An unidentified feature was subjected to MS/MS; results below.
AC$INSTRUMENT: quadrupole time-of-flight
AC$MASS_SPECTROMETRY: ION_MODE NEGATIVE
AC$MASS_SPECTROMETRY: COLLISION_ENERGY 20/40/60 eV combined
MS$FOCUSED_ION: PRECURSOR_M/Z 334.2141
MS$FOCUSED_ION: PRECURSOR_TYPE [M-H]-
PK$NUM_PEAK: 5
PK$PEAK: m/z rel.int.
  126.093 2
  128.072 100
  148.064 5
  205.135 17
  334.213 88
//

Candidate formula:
C18H29N3O3
Detected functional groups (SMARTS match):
carboxylic acid; amide; piperidine; pyrazole
Predicted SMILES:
C1CCCC(C(=O)O)N1C(=O)CCc1c(C)nn(CC(C)C)c1C
